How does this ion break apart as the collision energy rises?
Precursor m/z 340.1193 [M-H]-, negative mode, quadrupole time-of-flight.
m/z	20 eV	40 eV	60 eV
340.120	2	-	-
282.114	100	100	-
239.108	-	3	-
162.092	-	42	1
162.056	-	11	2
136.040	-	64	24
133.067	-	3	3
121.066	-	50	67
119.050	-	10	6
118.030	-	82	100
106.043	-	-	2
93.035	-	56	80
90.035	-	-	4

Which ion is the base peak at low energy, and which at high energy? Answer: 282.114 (C17H16NO3-) and 118.030 (C7H4NO-), respectively.
1. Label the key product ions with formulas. 282.114 C17H16NO3-, 162.092 C10H12NO-, 162.056 C9H8NO2-, 136.040 C7H6NO2-, 121.066 C8H9O-, 118.030 C7H4NO-, 93.035 C6H5O-
2. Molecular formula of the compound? C19H19NO5
3. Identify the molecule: 2-{4-[(5-methyl-3,4-dihydro-2H-1-benzopyran-3-yl)carbamoyl]phenoxy}acetic acid
4. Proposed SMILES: Cc1cccc2c1CC(NC(=O)c1ccc(OCC(=O)O)cc1)CO2
